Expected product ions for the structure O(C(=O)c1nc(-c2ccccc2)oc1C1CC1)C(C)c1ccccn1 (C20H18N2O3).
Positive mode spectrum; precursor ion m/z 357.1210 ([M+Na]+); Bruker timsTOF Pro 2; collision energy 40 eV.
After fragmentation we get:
less abundant (5-30%):
252.0655; 231.1117; 171.0557 [C10H7N2O+]; 106.0664 [C7H8N+]
abundant (>30%):
172.0405 [C10H6NO2+]; 144.0455 [C9H6NO+]; 131.0861; 91.0541 [C7H7+]
CCS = 189.0
